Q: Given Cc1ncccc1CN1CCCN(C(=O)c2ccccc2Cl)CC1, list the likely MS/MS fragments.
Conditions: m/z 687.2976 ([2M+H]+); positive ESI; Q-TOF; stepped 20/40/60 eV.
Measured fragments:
106.064 47 C7H8N+
108.080 46 C7H10N+
344.153 100 C19H23ClN3O+
